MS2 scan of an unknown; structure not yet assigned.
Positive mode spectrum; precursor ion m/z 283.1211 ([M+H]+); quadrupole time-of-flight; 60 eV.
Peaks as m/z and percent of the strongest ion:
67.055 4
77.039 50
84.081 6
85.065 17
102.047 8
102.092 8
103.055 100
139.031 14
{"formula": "C14H19ClN2O2", "smiles": "O=C(NCCc1cccc(Cl)c1)NC1CCCOC1"}
